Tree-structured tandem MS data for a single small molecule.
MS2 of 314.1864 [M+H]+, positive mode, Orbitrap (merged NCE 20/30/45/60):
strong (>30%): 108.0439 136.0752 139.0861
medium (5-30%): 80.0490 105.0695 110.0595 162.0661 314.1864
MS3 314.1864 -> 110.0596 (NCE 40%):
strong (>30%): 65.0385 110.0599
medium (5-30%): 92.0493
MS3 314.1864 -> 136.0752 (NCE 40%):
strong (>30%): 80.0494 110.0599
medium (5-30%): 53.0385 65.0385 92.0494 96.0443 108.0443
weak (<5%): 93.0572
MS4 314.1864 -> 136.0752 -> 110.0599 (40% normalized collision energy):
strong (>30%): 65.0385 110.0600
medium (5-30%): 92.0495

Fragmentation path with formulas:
C18H24N3O2+ -(C12H16N2O)-> C6H8NO+
C18H24N3O2+ -(C10H14N2O)-> C8H10NO+ -(C2H2)-> C6H8NO+
Which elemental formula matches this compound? C18H23N3O2. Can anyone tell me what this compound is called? 3-[(2-ETHOXYPYRIDIN-3-YL)METHYL]-3-METHYL-1-(2-PHENYLETHYL)UREA. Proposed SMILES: CCOc1ncccc1CN(C)C(=O)NCCc1ccccc1.
